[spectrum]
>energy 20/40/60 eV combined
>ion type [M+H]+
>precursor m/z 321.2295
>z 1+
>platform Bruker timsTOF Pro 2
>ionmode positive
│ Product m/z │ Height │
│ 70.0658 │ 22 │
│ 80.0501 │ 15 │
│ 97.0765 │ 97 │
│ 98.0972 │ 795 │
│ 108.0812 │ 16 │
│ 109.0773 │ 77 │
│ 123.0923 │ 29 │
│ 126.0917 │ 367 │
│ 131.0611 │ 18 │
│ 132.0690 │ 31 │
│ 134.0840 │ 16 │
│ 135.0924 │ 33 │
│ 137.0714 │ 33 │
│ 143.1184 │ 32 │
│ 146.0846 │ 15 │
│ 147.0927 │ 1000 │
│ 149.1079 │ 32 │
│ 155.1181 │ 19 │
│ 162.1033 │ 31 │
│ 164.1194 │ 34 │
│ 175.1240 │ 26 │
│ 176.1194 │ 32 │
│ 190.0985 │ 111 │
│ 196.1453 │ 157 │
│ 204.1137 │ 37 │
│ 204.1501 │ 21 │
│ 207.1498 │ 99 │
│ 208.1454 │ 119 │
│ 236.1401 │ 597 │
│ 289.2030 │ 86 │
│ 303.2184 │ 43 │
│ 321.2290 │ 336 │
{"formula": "C17H28N4O2", "groups": "amide; methoxy; tertiary amine; pyrrolidine; imidazole", "smiles": "CCN(CC(=O)N1CC(OC)CC1c1nc(C)c(C)[nH]1)C1CC1"}
